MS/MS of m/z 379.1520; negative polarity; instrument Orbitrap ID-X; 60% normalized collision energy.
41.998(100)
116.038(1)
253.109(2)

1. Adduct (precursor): [M-H]-
2. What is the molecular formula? C19H20N6O3
3. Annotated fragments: 41.998 CNO-
4. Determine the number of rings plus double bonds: 13
5. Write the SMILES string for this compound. O=C(c1cccc(-c2noc(=O)[nH]2)c1)N1CCC(c2nnc3n2CCC3)CC1
